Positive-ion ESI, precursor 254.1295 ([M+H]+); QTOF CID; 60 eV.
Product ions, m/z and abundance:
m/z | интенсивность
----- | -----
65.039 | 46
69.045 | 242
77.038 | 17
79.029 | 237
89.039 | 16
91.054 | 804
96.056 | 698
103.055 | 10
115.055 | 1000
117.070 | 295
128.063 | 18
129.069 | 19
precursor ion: C15H16N3O+
fragments: 117.070 C9H9+; 115.055 C9H7+; 96.056 C4H6N3+; 91.054 C7H7+; 79.029 C4H3N2+; 65.039 C5H5+
formula: C15H15N3O
name: 3-phenyl-N-(pyrazin-2-yl)pent-4-enamide
smiles: C=CC(CC(=O)Nc1cnccn1)c1ccccc1
